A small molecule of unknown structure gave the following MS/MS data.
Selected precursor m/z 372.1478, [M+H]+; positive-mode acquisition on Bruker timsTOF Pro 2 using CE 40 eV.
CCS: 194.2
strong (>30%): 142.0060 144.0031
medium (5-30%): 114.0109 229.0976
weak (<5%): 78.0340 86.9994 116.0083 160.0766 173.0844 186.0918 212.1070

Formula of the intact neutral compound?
C20H22ClN3O2
Any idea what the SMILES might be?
COc1ccc2[nH]cc(C3CCN(C(=O)c4cc(Cl)cn4C)CC3)c2c1
